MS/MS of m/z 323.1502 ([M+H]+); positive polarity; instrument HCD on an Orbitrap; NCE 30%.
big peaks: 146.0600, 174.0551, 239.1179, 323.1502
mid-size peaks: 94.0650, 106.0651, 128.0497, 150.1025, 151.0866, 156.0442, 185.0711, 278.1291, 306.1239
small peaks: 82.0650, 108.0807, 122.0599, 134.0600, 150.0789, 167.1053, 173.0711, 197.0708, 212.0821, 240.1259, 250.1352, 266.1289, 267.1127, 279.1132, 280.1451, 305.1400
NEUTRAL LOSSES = H3N (ammonia) to 306.1239, CH3NO (formamide (or NH3 + CO)) to 278.1291
FORMULA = C18H18N4O2
SMILES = Nc1cc(C2CCN(C(=O)c3nccc4ccccc34)CC2)no1
NAME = 3-[1-(ISOQUINOLINE-1-CARBONYL)PIPERIDIN-4-YL]-1,2-OXAZOL-5-AMINE
